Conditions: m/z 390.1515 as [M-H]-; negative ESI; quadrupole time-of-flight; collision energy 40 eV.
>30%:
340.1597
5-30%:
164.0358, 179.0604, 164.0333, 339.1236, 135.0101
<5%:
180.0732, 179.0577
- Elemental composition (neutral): C21H23F2NO4
- Which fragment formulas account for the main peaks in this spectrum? 179.0577 C9H9NO3-; 164.0358 C8H6NO3-
- Determine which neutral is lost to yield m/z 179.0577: C12H13F2O
- Degrees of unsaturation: 10
- Report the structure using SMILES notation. COc1ccc(C(=O)NCC2(c3ccccc3)CCOCC2)c(OC(F)F)c1
